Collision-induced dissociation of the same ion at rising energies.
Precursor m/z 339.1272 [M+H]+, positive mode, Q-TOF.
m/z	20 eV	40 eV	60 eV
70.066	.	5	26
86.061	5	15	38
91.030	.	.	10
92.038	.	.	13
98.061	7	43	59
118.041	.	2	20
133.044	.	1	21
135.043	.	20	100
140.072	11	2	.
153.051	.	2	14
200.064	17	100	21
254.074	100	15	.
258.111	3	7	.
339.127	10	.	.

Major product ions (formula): 254.074 C11H10F2N3O2+; 200.064 C8H8F2N3O+; 98.061 C5H8NO+; 86.061 C4H8NO+; 70.066 C4H8N+
Elemental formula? C15H16F2N4O3
Assigned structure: n1oc(CCN2CCCC2=O)nc1-c1cccnc1OCC(F)F
